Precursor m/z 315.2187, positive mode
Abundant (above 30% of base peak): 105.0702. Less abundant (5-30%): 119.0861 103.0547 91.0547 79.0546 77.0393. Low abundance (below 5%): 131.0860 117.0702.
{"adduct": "[M+H]+", "formula": "C18H26N4O", "diagnostic_ions": "91.0547 = benzyl/tropylium, 77.0393 = phenyl", "smiles": "CC(C)Cc1ccccc1CN1CCC(O)(Cn2ccnn2)C1", "instrument": "Bruker timsTOF Pro 2", "collision_energy": "60 eV", "ccs": "176.5"}
